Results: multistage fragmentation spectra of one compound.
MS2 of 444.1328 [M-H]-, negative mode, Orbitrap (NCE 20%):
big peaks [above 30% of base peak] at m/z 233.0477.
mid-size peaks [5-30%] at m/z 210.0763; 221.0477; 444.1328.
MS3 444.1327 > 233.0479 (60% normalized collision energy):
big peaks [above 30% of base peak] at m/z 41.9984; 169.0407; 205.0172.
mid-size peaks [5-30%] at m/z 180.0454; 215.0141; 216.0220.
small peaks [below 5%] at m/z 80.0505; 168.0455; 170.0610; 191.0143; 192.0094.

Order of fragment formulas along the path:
C22H23ClN3O5- -(C10H13NO4)-> C12H10ClN2O-
Q: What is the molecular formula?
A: C22H24ClN3O5
Q: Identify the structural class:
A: Organoheterocyclic compounds > Piperidines
Q: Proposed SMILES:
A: COc1cc(C(=O)N2CCC3(CC2)NC(=O)c2ccc(Cl)cc2N3)cc(OC)c1OC
Q: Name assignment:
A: 7'-CHLORO-1-(3,4,5-TRIMETHOXYBENZOYL)-3',4'-DIHYDRO-1'H-SPIRO[PIPERIDINE-4,2'-QUINAZOLIN]-4'-ONE
